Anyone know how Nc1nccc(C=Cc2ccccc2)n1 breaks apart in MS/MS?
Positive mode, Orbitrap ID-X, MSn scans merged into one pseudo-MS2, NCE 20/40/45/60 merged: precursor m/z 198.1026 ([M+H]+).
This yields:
m/z:
77.0386 95.0492 102.0465 117.0700 127.0544 128.0621 129.0699 154.0653 155.0605 181.0763 198.1028
height:
0.16 0.14 0.19 0.14 0.22 0.58 0.28 0.66 0.20 0.16 1.00
label:
[C6H5+] - [C8H6+] - - - - - - [C12H9N2+] [C12H12N3+]
